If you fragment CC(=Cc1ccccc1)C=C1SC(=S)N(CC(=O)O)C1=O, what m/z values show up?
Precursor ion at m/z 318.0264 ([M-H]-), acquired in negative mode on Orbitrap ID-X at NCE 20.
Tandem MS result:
41.998/28 CNO-
57.975/999 CNS-
71.991/47 C2H2NS-
99.986/838 C3H2NOS-
103.963/82 C2H2NS2-
173.042/65 C11H9S-
175.058/51 C11H11S-
182.981/38 C7H5NOS2-
201.037/37 C12H9OS-
240.048/38 C14H10NOS-
274.036/385 C14H12NOS2-
